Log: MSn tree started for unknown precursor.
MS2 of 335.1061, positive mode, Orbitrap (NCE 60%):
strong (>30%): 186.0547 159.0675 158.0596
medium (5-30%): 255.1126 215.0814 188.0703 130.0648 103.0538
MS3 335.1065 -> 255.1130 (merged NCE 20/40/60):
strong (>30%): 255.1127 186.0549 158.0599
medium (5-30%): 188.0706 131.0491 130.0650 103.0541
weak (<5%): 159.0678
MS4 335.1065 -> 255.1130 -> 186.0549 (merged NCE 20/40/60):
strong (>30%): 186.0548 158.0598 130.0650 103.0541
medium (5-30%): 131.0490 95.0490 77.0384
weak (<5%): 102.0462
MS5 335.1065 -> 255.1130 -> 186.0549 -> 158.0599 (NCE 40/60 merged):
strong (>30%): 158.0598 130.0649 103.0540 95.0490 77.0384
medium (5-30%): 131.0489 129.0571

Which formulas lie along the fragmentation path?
C16H19N2O4S+ -(CH4O2S)-> C15H15N2O2+ -(C4H7N)-> C11H8NO2+ -(CO)-> C10H8NO+
1. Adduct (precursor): [M+H]+
2. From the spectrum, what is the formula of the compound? C16H18N2O4S
3. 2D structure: Cc1nc(-c2ccco2)ccc1C(=O)N1CCC(S(C)(=O)=O)C1
